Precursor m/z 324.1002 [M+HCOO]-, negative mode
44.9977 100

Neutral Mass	279.1019
Candidate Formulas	C13H14FN3O3 (+0.3 ppm), C10H19Cl2N5 (+0.9 ppm), C10H18ClF4NO (+2.5 ppm); 15 CHNOPSFCl formulas within 5 ppm
Formula	C13H14FN3O3
Smiles	o1nc(Cc2ccc(F)cc2)n(CC(=O)N(C)C)c1=O
Instrument	Orbitrap ID-X
Collision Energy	NCE 60%
